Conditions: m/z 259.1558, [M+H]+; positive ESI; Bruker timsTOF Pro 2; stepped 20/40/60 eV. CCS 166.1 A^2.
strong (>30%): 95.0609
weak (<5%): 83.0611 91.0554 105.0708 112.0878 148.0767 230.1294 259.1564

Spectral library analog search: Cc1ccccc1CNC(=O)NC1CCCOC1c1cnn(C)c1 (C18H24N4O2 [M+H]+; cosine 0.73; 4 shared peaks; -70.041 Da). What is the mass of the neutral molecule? 258.1481. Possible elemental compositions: C14H18N4O (+1.8 ppm), C9H18F4N4 (+6.8 ppm), C13H22O5 (+7.0 ppm), C8H20F2N4O3 (-7.1 ppm); 10 CHNOPSFCl formulas within 10 ppm. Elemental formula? C14H18N4O. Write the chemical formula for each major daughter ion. 95.0609 C5H7N2+. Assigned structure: Cn1cc(CNC(=O)C(CN)c2ccccc2)cn1.
